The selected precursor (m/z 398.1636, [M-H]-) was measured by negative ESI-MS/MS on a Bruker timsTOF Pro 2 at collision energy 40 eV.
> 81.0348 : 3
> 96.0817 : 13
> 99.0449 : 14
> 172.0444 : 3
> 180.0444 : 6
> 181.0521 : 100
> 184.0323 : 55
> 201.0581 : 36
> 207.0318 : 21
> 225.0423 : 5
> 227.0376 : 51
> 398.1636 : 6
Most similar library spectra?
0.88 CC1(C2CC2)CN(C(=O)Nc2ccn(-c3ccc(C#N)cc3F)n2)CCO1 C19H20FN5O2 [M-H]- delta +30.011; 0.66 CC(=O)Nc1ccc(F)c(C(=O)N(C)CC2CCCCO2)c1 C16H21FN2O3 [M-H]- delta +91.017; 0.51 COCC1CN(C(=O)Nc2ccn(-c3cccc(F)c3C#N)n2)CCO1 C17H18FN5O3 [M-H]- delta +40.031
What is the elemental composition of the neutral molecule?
C20H22FN5O3
Annotate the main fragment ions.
227.0376 C11H4FN4O-; 184.0323 C10H3FN3-; 181.0521 C10H5N4-
Annotated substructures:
nitrile, urea, benzene ring, morpholine, pyrazole, aryl fluoride
Q: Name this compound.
N-[1-(4-cyano-2-fluorophenyl)-1H-pyrazol-3-yl]-1,7-dimethyl-2,6-dioxa-9-azaspiro[4.5]decane-9-carboxamide
Structure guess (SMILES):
CC1CN(C(=O)Nc2ccn(-c3ccc(C#N)cc3F)n2)CC2(CCOC2C)O1
